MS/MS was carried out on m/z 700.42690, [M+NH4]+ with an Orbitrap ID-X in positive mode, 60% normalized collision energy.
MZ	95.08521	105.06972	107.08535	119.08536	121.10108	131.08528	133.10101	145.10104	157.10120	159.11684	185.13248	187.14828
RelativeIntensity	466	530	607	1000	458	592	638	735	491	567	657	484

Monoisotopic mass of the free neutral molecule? 682.3928
Deduce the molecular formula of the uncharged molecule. C36H58O12
Is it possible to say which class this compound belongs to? Triterpenoids
NP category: Terpenoids > Triterpenoids
Propose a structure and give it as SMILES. CC1(C)CCC2(C(=O)OC3OC(CO)C(O)C(O)C3O)CCC3(C)C(=CCC4C5(C)CC(O)C(O)C(C)(CO)C5C(O)CC43C)C2C1O
Common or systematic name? Combreglucoside
Known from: Combretum quadrangulare, Combretum nigricans
